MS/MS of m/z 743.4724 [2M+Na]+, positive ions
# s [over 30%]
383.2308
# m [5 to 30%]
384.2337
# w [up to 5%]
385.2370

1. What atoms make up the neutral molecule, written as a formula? C21H32N2O3
2. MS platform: Bruker timsTOF Pro 2
3. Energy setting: 60 eV
4. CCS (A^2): 275.5
